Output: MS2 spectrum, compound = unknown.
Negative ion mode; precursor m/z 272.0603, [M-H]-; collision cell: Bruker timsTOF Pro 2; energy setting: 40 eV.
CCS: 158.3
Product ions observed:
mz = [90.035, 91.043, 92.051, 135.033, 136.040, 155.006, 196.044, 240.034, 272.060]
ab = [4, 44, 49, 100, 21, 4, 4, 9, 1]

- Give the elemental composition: C11H15NO5S
- Predicted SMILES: COC(C)CS(=O)(=O)Nc1ccc(C(=O)O)cc1
- Can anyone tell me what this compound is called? 4-(2-methoxypropanesulfonamido)benzoic acid
